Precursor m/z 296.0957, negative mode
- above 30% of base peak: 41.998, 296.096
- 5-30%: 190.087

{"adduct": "[M-H]-", "candidate_formulas": "C9H17ClF5N3 (-0.5 ppm), C15H12FN5O (+1.3 ppm), C14H19NO4S (-1.7 ppm), C8H20N5O3PS (+1.8 ppm), C13H17FN3O2P (-4.3 ppm); 13 CHNOPSFCl formulas within 5 ppm", "formula": "C14H19NO4S", "fragments": "190.087 C11H12NO2-, 41.998 CNO-", "smiles": "CC(C)S(=O)(=O)NC(=O)c1ccc2c(c1)C(C)(C)CO2", "instrument": "Orbitrap ID-X", "collision_energy": "NCE 45%"}
